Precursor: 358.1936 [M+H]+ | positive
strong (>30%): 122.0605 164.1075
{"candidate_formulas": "C15H27F4N3S (+0.4 ppm), C10H25F2N9OS (-2.1 ppm), C20H24FN3O2 (+3.0 ppm); 46 CHNOPSFCl formulas within 10 ppm", "formula": "C20H24FN3O2", "fragments": "164.1075 C10H14NO+, 122.0605 C7H8NO+", "groups": "amide, lactam, benzene ring, aryl fluoride", "smiles": "Cc1cc(C(=O)NC2CCN(c3ccccc3F)C2=O)c(C)n1C(C)C", "instrument": "Bruker timsTOF Pro 2", "collision_energy": "40 eV", "ccs": "192.0"}
